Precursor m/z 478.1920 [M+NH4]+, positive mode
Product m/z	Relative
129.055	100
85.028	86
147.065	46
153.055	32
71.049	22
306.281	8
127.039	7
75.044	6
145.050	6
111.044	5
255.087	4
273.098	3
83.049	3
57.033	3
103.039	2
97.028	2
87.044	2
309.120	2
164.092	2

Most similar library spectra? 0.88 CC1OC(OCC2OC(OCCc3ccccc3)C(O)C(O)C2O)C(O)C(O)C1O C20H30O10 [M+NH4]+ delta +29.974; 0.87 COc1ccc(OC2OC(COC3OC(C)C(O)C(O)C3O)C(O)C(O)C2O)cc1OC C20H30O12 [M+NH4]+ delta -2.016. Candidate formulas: C16H24F4N4O7 (+0.1 ppm), C20H28O12 (+0.2 ppm), C18H24N10OS2 (+1.3 ppm), C19H26F2N4O5S (-2.2 ppm), C20H25ClN8OS (+4.6 ppm); 145 CHNOPSFCl formulas within 5 ppm. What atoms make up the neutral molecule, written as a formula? C20H28O12. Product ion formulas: 147.065 C6H11O4+; 129.055 C6H9O3+; 85.028 C4H5O2+. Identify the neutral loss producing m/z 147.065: C14H21NO8. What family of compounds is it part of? Organic oxygen compounds > Organooxygen compounds > Carbohydrates and carbohydrate conjugates. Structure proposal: OC1C(C)OC(OC2C(Oc3ccccc3C(=O)OC)OC(CO)C(O)C2O)C(O)C1O. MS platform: Orbitrap ID-X. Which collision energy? NCE 20%.
